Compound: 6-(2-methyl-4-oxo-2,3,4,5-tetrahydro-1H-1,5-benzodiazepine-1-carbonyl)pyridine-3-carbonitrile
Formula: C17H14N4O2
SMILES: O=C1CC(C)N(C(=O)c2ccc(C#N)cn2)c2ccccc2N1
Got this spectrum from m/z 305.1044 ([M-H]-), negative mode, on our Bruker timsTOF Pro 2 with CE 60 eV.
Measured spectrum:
ms2 <- data.frame(productMz = c(103.030, 117.046, 130.054, 131.061, 132.034, 133.041, 141.047, 192.056, 218.073, 219.068, 220.051, 235.063),
  RelativeIntensity = c(42, 46, 13, 48, 16, 100, 29, 70, 8, 56, 15, 15),
  annotation = c("C6H3N2-", "C7H5N2-", "C8H6N2-", "C8H7N2-", "C7H4N2O-", "C7H5N2O-", "C9H5N2-", "C12H6N3-", "C14H8N3-", "C13H7N4-", "C13H6N3O-", "C13H7N4O-"))
CCS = 168.8
